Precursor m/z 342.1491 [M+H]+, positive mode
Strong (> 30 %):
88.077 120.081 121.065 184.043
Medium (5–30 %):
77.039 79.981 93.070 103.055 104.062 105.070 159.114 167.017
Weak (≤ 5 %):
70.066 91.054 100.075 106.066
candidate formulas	C14H21FN5O2P (+0.4 ppm), C15H23N3O4S (+2.6 ppm), C10H21ClF5N5 (+3.7 ppm), C15H24ClN5S (-6.7 ppm), C12H19N7O5 (-8.6 ppm); 54 CHNOPSFCl formulas within 10 ppm
formula	C15H23N3O4S
fragments	184.043 C8H10NO2S+, 159.114 C7H15N2O2+, 105.070 C8H9+, 104.062 C8H8+, 103.055 C8H7+, 88.077 C4H10NO+, 79.981 H2NO2S+, 77.039 C6H5+
groups	amide, tertiary amine, sulfonamide, benzene ring, morpholine
smiles	C(C(=O)N1CCOCC1)N(C)C(C)c1ccc(S(N)(=O)=O)cc1
instrument	Bruker timsTOF Pro 2
collision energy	40 eV
ccs	178.6
